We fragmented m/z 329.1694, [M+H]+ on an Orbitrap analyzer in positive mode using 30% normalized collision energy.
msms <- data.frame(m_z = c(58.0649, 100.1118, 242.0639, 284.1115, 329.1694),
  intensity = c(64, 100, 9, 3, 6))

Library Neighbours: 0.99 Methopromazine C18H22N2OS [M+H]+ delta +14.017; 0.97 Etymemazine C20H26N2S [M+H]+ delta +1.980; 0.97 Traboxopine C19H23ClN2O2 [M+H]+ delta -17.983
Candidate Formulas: C14H27F2O4P (+1.9 ppm), C19H24N2OS (+3.6 ppm), C11H20F4N6O (-4.1 ppm); 21 CHNOPSFCl formulas within 5 ppm
Formula: C19H24N2OS
Precursor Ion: C19H25N2OS+
Diagnostic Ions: 58.0649 = dimethyliminium
Class: Phenothiazines
Name: Levomepromazine
Smiles: COc1ccc2c(c1)N(CC(C)CN(C)C)c1ccccc1S2
